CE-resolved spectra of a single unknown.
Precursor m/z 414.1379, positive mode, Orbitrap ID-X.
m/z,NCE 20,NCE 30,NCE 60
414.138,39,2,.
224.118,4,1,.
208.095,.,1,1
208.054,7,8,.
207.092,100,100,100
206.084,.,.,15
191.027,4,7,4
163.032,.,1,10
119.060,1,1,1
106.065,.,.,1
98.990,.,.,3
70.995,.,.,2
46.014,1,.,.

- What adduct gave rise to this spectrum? [M+H]+
- Which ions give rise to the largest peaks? 207.092 C14H11N2+; 206.084 C14H10N2+
- Anyone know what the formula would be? C23H19N5OS
- Give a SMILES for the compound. O=C(Cc1csc(-n2cccc2)n1)NC(c1ccccc1)c1nc2ccccc2[nH]1
- What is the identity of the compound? N-[1H-benzimidazol-2-yl(phenyl)methyl]-2-[2-(1H-pyrrol-1-yl)-1,3-thiazol-4-yl]acetamide
